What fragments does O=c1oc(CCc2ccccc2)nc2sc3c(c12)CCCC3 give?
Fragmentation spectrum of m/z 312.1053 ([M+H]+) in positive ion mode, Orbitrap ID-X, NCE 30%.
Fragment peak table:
180.048/999 = C9H10NOS+;312.106/333 = C18H18NO2S+;294.095/242 = C18H16NOS+;105.069/108 = C8H9+
